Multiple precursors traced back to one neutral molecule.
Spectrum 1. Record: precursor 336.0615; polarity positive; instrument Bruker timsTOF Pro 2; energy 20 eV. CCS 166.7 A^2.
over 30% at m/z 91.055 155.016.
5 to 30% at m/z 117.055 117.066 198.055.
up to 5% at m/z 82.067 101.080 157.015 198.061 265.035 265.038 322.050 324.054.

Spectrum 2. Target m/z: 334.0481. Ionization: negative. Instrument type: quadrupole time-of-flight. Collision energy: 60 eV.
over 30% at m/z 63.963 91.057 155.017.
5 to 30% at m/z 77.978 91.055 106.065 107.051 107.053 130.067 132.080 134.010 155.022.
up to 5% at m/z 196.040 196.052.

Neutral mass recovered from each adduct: 335.0542 from 336.0615 as [M+H]+, 335.0554 from 334.0481 as [M-H]-.
formula	C12H12F3N3O3S
fragments	from the [M+H]+ precursor, 322.050 C11H11F3N3O3S+, 155.016 C7H7O2S+, 91.055 C7H7+
smiles	Cc1ccc(S(=O)(=O)NC(C)c2nc(C(F)(F)F)no2)cc1
name	4-methyl-N-{1-[3-(trifluoromethyl)-1,2,4-oxadiazol-5-yl]ethyl}benzene-1-sulfonamide
